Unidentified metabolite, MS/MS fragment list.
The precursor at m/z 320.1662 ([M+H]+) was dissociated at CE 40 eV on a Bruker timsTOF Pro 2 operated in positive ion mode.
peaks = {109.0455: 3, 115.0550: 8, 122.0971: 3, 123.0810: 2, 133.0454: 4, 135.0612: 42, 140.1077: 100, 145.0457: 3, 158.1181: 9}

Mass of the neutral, [M+H]+ basis: 320.1662 - 1.0073 = 319.1589 Da
Within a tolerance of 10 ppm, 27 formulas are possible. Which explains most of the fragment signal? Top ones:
C18H22FNO3 +1.7 ppm, 100%
C12H23FN5O2P +5.0 ppm, 96%
C11H19F2N7O2 +6.6 ppm, 91%
C16H21F4NO +9.4 ppm, 86%
C13H20F3N5O -9.6 ppm, 86%
The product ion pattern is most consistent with C18H22FNO3 (mass error +1.7 ppm, RDBE 8).
Annotated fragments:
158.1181 C8H16NO2+, loss of C10H7FO
140.1077 C8H14NO+, loss of C10H9FO2
135.0612 C9H8F+, loss of C9H15NO3
133.0454 C9H6F+, loss of C9H17NO3
109.0455 C7H6F+, loss of C11H17NO3; fluorobenzyl
Annotated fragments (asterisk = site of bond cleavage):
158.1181 *N1CCCCC1CCC(=O)O
135.0612 *CC=Cc1ccc(F)cc1
133.0454 *CC=Cc1ccc(F)cc1
Answer: C18H22FNO3, O=C(O)CCC1CCCCN1C(=O)CC=Cc1ccc(F)cc1
